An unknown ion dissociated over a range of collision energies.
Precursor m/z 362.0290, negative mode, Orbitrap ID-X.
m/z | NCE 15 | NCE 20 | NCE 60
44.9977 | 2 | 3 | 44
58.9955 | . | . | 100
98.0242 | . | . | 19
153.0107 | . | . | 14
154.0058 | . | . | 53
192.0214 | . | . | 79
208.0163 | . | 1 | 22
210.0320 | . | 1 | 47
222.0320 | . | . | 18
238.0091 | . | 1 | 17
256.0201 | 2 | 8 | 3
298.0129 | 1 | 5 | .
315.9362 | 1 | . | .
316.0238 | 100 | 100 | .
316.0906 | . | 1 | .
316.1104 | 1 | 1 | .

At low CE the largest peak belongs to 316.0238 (C13H15ClNO2S2-); by high CE, 58.9955 (C2H3S-) is largest.
{"adduct": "[M+HCOO]-", "fragments": "316.0238 C13H15ClNO2S2-, 238.0091 C11H9ClNOS-, 222.0320 C11H9ClNO2-, 210.0320 C10H9ClNO2-, 208.0163 C10H7ClNO2-, 192.0214 C10H7ClNO-, 154.0058 C7H5ClNO-, 153.0107 C8H6ClO-", "formula": "C13H16ClNO2S2", "name": "3-Chloro-N-[(6-hydroxy-1,4-dithiepan-6-yl)methyl]benzamide", "smiles": "O=C(NCC1(O)CSCCSC1)c1cccc(Cl)c1"}
